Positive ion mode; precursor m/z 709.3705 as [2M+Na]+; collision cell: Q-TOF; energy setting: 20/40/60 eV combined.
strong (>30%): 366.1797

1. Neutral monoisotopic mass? 343.1896
2. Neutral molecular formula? C19H25N3O3
3. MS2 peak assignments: 366.1797 C19H25N3NaO3+
